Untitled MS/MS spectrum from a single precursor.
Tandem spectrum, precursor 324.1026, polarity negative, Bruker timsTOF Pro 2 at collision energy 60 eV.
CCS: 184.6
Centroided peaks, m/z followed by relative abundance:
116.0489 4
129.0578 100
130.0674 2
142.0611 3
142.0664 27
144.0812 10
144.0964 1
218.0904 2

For [M-H]- the neutral molecule weighs 324.1026 + 1.0073 = 325.1099.
The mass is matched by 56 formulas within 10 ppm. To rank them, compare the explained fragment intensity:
C12H13F2N7O2 0.0 ppm, 100%
C14H19N3O4S +0.8 ppm, 100%
C17H15F4NO +2.8 ppm, 100%
C20H14F3N +6.3 ppm, 100%
Coverage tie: C14H19N3O4S and C20H14F3N. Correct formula C14H19N3O4S, mass error +0.8 ppm, RDBE 7.
Reading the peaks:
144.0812 C10H10N-, loss of C4H8N2O4S
142.0664 C10H8N-, loss of C4H10N2O4S
Possible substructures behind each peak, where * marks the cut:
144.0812 *c1c(C)n(C)c2ccccc12
142.0664 *c1c(C)n(C)c2ccccc12
Best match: CNC(=O)C(CO)NS(=O)(=O)c1c(C)n(C)c2ccccc12 [C14H19N3O4S]
